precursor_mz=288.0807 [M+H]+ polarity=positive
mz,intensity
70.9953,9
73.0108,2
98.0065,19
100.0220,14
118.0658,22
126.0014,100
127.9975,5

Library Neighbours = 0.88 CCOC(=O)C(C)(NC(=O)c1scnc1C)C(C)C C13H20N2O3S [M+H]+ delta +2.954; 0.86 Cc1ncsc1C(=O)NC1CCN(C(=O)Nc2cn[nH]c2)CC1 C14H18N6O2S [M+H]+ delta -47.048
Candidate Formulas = C6H15ClFN7OS (+1.0 ppm), C14H13N3O2S (+2.0 ppm), C13H15ClFNO3 (+3.4 ppm), C15H14NO3P (+8.0 ppm), C14H10FN3O3 (+9.8 ppm); 40 CHNOPSFCl formulas within 10 ppm
Formula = C14H13N3O2S
Precursor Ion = C14H14N3O2S+
Fragments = 126.0014 C5H4NOS+, 118.0658 C8H8N+, 100.0220 C4H6NS+, 98.0065 C4H4NS+
Smiles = Cc1ncsc1C(=O)N1c2ccccc2CC1C(N)=O
Instrument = Bruker timsTOF Pro 2
Collision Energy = 40 eV
Ccs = 163.5
